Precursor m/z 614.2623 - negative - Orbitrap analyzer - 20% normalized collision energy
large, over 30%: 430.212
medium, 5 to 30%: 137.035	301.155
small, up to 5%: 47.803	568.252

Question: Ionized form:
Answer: [M+HCOO]-
Question: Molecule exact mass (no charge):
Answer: 569.2638
Question: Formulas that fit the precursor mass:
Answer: C32H35N5O5 (+0.5 ppm), C21H43ClF3N5O5S (+2.7 ppm), C27H36ClF4N7 (-2.8 ppm), C30H32FN9O2 (-3.9 ppm); 178 CHNOPSFCl formulas within 5 ppm
Question: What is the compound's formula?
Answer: C32H35N5O5
Question: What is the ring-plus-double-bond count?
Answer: 18
Question: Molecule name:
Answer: ML-18
Question: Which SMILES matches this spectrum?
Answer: COc1ccc(C2(CNC(=O)C(Cc3c[nH]c4ccccc34)NC(=O)Nc3ccc([N+](=O)[O-])cc3)CCCCC2)cc1
